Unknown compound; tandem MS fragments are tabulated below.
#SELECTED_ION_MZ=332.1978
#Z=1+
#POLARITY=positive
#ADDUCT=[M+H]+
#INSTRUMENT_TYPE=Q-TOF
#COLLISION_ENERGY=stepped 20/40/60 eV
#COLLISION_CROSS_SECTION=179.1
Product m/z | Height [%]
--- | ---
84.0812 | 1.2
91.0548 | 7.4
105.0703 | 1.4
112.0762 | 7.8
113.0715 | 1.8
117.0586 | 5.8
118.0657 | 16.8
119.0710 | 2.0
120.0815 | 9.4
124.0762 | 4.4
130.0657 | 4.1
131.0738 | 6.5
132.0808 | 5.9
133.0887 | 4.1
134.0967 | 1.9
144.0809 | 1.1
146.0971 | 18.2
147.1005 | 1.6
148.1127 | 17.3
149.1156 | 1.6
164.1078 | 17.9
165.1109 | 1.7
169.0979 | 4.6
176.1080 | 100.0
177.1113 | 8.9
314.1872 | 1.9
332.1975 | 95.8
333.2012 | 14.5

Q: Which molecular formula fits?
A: C18H25N3O3
Q: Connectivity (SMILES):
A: O=C(NCc1ccccc1N1CCOCC1)C1CCCCC(=O)N1
